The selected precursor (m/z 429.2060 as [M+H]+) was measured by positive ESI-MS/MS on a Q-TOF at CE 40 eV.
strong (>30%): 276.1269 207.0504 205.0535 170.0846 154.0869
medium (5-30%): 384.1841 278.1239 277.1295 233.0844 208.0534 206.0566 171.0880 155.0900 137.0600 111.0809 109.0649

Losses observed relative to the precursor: CH3NO (formamide (or NH3 + CO)) to 384.1841
Give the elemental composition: C23H29ClN4O2
Which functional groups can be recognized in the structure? amide, lactam, benzene ring, pyrazole, aryl chloride
Report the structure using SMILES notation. CC1(C)Cc2c(cnn2-c2ccccc2Cl)CN(C(=O)CCC2(C)CCC(=O)N2)C1
